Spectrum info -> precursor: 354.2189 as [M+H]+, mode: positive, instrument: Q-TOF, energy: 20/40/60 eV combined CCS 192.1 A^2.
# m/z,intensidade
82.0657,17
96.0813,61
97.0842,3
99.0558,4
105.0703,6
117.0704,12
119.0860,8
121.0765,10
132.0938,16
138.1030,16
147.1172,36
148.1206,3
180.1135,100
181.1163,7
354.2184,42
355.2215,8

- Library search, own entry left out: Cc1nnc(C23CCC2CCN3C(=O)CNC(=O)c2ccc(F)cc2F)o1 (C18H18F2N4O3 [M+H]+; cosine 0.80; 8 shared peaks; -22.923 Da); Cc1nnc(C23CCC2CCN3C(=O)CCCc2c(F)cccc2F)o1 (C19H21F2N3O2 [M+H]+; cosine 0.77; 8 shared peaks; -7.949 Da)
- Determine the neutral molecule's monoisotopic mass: 353.2103
- From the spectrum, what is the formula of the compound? C21H27N3O2
- Proposed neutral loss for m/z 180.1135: C12H14O
- Index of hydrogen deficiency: 10
- Which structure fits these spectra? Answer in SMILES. O=C(Cc1ccc(C(C)(C)C)cc1)N1CCC2CCC21c1nnc(C)o1
